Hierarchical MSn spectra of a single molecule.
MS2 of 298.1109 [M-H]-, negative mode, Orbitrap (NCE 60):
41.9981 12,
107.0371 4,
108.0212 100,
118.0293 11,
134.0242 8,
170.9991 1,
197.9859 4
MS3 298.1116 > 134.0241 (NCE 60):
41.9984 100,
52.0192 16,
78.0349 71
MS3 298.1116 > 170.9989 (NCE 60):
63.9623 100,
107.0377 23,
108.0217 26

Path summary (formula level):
C14H20NO4S- -(C8H15O)-> C6H5NO3S-
Formula	C14H21NO4S
Smiles	CCOc1ccc(S(=O)(=O)NC(=O)CC(C)(C)C)cc1
